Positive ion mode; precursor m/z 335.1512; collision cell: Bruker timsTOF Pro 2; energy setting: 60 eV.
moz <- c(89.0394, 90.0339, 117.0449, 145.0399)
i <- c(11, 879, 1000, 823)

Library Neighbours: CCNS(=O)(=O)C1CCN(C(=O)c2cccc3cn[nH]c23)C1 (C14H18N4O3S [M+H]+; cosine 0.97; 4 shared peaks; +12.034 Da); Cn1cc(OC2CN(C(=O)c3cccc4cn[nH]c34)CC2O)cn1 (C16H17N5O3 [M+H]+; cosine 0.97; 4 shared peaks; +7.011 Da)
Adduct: [M+H]+
Neutral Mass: 334.1430
Formula: C19H18N4O2
Smiles: CN(C(=O)c1cccc2cn[nH]c12)C1CCN(c2ccccc2)C1=O
